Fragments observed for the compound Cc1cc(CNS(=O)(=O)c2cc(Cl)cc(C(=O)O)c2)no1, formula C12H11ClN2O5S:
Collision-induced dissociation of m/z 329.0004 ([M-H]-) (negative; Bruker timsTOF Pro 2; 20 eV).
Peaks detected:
- mz[174.9629] = 100
- mz[285.0112] = 71
- mz[201.9740] = 67
- mz[329.0005] = 50
- mz[221.0487] = 37
- mz[189.9734] = 32
- mz[82.0301] = 32
- mz[245.9638] = 23
- mz[191.0149] = 22
- mz[109.0408] = 21
- mz[192.0225] = 17
- mz[111.0011] = 15
